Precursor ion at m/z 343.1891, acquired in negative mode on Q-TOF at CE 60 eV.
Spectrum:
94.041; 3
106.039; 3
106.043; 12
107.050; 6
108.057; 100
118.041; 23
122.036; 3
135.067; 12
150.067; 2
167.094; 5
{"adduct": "[M-H]-", "formula": "C17H24N6O2", "groups": "amide; methoxy; pyrrolidine; pyrazole", "smiles": "COC1CC(c2ncn[nH]2)N(C(=O)c2cnn(C3CCCC3)c2C)C1"}
